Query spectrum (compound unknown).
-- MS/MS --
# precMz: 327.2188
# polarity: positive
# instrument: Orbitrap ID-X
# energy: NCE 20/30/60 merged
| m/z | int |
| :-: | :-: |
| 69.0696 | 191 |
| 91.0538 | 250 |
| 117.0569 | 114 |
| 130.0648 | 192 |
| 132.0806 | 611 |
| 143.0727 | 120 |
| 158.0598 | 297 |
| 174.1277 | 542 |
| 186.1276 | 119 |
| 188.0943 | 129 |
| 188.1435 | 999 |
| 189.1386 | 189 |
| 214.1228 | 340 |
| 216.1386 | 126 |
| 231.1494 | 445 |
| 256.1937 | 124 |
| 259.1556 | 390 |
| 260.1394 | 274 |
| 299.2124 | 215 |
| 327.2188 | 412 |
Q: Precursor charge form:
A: [M+H]+
Q: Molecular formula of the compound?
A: C19H26N4O
Q: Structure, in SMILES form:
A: CCCCc1ccc(-n2nnc(C(=O)NC3CCCC3)c2C)cc1
